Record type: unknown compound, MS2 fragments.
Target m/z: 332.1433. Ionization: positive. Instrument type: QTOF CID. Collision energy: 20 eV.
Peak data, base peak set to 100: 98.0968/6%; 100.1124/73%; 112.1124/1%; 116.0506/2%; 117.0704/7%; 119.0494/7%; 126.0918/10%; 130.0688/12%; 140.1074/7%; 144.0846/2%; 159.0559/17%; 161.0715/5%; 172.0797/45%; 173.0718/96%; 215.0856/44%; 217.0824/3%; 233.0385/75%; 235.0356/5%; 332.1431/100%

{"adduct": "[M+H]+", "formula": "C17H21N3O2S", "smiles": "Cc1ccccc1-c1nnc(SCC(=O)N2CCC(C)CC2)o1"}
